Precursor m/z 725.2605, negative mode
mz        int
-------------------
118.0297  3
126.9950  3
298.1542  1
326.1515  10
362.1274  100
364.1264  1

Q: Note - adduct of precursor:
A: [2M-H]-
Q: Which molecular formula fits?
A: C18H22ClN3O3
Q: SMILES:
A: Cc1nn(C)c(C)c1C1OCCC1CNC(=O)c1cc(O)ccc1Cl
Q: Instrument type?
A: Bruker timsTOF Pro 2
Q: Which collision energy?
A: 60 eV
Q: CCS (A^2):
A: 255.8
